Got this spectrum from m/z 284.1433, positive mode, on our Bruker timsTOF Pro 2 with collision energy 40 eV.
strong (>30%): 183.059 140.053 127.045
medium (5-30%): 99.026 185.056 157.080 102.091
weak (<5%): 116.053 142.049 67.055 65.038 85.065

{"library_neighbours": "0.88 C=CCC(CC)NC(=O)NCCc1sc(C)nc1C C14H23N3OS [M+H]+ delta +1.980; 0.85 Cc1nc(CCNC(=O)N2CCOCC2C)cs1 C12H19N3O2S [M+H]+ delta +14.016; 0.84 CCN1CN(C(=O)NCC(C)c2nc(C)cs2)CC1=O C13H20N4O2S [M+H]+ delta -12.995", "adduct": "[M+H]+", "candidate_formulas": "C13H21N3O2S (+2.0 ppm), C12H23ClFNO3 (+3.4 ppm), C10H20ClF2N5 (-5.3 ppm); 20 CHNOPSFCl formulas within 10 ppm", "formula": "C13H21N3O2S", "fragments": "183.059 C8H11N2OS+; 140.053 C7H10NS+; 127.045 C6H9NS+", "smiles": "C1(CNC(=O)NCCc2sc(C)nc2C)CCOC1"}
